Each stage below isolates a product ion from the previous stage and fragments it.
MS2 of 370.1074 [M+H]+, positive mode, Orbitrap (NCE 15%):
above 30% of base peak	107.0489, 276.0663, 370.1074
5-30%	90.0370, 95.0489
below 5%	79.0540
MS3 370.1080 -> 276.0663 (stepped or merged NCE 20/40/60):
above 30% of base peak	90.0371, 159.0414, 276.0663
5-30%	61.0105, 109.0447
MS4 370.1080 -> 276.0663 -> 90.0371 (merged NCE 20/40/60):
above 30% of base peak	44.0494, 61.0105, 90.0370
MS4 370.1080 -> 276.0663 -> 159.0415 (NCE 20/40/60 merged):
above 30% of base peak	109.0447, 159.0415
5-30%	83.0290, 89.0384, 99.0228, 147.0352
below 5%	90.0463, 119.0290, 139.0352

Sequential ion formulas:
C18H19F3NO2S+ -(C6H6O)-> C12H13F3NOS+ -(C9H5F3O)-> C3H8NS+
C18H19F3NO2S+ -(C6H6O)-> C12H13F3NOS+ -(C4H7NOS)-> C8H6F3+
Question: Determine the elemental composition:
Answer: C18H18F3NO2S
Question: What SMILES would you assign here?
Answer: O=C(Cc1ccc(C(F)(F)F)cc1)N1CCSC(c2ccco2)CC1
